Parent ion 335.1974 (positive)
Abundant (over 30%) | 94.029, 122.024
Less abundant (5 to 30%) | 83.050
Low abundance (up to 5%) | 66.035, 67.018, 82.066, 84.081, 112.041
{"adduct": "[M+H]+", "candidate_formulas": "C15H27FN2O5 (-0.8 ppm), C18H26N2O4 (+2.6 ppm), C15H30N2O4S (-7.5 ppm); 29 CHNOPSFCl formulas within 10 ppm", "formula": "C18H26N2O4", "precursor_ion": "C18H27N2O4+", "fragments": "122.024 C6H4NO2+, 94.029 C5H4NO+, 83.050 C5H7O+", "groups": "amide; pyridine; morpholine", "name": "7-ethyl-9-[2-(propan-2-yloxy)pyridine-3-carbonyl]-2,6-dioxa-9-azaspiro[4.5]decane", "smiles": "CCC1CN(C(=O)c2cccnc2OC(C)C)CC2(CCOC2)O1", "instrument": "Bruker timsTOF Pro 2", "collision_energy": "60 eV", "ccs": "179.8"}
